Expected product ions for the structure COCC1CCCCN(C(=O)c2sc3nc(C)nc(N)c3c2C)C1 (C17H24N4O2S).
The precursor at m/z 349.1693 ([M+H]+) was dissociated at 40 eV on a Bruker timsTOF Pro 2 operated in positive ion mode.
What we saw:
TALL (30-100%) | 206.0394 [C9H8N3OS+]
MEDIUM (5-30%) | 137.0174 178.0443 [C8H8N3S+] 349.1707 [C17H25N4O2S+]
SHORT (0-5%) | 138.0922 [C8H12NO+] 165.0124
